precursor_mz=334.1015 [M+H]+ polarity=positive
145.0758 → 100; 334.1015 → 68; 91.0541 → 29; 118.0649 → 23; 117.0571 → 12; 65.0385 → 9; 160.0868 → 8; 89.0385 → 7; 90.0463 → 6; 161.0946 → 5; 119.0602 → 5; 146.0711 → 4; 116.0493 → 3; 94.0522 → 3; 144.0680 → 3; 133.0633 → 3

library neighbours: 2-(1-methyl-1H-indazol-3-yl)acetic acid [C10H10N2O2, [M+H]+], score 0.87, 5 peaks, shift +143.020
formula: C16H16FN3O2S
precursor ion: C16H17FN3O2S+
smiles: Cc1cc(S(=O)(=O)N2C3CCC2c2cncnc2C3)ccc1F
instrument: Orbitrap ID-X, MSn scans merged into one pseudo-MS2
collision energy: merged NCE 20/40/45/60
